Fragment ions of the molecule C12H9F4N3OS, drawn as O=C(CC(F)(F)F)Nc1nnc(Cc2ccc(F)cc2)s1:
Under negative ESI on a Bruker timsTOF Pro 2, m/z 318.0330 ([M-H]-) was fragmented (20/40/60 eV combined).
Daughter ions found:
TALL (over 30%): [151.0126, 298.0268 [C12H7F3N3OS-], 318.0329 [C12H8F4N3OS-]]
MEDIUM (5 to 30%): [108.9908 [C3F3O-], 111.0000, 131.0064, 208.0351 [C9H7FN3S-], 278.0204 [C12H6F2N3OS-]]
CCS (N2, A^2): 168.0
